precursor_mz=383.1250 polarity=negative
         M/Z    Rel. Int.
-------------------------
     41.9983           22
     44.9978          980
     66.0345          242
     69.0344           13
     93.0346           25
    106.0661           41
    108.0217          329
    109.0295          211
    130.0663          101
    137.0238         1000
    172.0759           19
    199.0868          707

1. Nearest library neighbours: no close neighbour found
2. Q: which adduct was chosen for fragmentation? [M+HCOO]-
3. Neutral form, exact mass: 338.1267
4. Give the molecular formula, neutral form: C19H18N2O4
5. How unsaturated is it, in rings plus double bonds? 12
6. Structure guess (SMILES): Cc1ccccc1NC(=O)NCC#CCOc1ccc2c(c1)OCO2
7. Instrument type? Orbitrap ID-X
8. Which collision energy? merged NCE 15/20/60
